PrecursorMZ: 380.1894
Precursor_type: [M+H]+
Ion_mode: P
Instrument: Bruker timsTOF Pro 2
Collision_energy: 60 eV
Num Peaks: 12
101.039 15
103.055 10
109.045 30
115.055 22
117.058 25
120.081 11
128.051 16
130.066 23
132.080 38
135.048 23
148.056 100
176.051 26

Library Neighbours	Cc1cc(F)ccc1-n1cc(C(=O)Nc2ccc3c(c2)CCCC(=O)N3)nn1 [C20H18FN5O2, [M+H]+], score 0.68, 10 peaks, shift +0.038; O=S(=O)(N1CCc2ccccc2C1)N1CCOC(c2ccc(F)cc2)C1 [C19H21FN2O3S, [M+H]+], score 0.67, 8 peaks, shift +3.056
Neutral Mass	379.1808
Candidate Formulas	C18H23F2N5O2 (+0.4 ppm), C21H22FN5O (+3.4 ppm), C12H28ClF2N5O4 (+6.2 ppm), C16H31ClN3O3P (+7.8 ppm), C13H21F4N9 (-9.2 ppm); 61 CHNOPSFCl formulas within 10 ppm
Formula	C21H22FN5O
Smiles	CCN1CCc2c(cccc2NC(=O)c2cn(-c3ccc(F)cc3C)nn2)C1
Name	N-(2-ethyl-1,2,3,4-tetrahydroisoquinolin-5-yl)-1-(4-fluoro-2-methylphenyl)-1H-1,2,3-triazole-4-carboxamide
